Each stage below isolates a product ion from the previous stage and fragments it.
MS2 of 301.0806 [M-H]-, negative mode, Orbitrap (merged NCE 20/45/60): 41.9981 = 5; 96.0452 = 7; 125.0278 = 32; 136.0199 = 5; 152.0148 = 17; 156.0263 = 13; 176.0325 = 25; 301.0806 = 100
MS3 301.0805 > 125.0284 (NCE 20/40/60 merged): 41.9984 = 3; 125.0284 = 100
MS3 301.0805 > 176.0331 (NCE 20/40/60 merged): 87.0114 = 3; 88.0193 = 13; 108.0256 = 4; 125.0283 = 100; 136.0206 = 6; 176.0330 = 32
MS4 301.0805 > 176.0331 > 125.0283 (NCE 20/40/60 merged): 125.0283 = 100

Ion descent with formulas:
C13H12F3N2O3- -(C7H8F2NO2)-> C6H4FNO-
C13H12F3N2O3- -(C6H7NO2)-> C7H5F3NO- -(CHF2)-> C6H4FNO-
Q: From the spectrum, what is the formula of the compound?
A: C13H13F3N2O3
Q: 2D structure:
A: O=C1CCCC(C(=O)Nc2ccc(OC(F)F)c(F)c2)N1
